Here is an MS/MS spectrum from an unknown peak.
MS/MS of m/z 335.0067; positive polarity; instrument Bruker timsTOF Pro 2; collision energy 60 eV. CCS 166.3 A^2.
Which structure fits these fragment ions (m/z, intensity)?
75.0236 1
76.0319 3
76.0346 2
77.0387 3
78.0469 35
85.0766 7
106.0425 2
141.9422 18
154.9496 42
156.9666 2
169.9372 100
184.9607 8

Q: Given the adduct [M+H]+, what is the neutral mass? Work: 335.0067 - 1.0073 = 333.9994 Da.
The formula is C11H15BrN2O3S (+2.2 ppm, RDBE 5).
Peak-by-peak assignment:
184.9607 C7H6BrO+, loss of C4H10N2O2S
169.9372 C6H3BrO+, loss of C5H13N2O2S
154.9496 C6H4Br+, loss of C5H12N2O3S
141.9422 C5H3Br+, loss of C6H13N2O3S
78.0469 C6H6+, loss of C5H10BrN2O3S
Substructure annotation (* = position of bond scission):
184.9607 *c1cc(OC)ccc1Br
169.9372 *Oc1ccc(Br)c(*)c1
154.9496 *c1ccc(Br)c(*)c1
The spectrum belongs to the C11H15BrN2O3S compound C1CC(N)CN1S(=O)(=O)c1cc(OC)ccc1Br.
